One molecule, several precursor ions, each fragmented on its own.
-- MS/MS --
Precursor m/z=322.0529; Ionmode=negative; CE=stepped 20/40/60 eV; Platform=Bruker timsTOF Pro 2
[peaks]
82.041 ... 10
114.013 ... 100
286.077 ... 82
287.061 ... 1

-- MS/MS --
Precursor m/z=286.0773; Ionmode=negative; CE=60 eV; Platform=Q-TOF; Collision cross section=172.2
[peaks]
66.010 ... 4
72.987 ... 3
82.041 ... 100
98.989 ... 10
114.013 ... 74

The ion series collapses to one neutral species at 287.0835 from 322.0529 as [M+Cl]-, 287.0846 from 286.0773 as [M-H]-.
Q: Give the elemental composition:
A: C13H13N5OS
Q: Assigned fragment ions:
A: from the [M-H]- precursor, 114.013 C3H4N3S-; 82.041 C3H4N3-; 66.010 C2N3-
Q: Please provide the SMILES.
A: Cn1cnnc1SCCC(=O)Nc1ccc(C#N)cc1
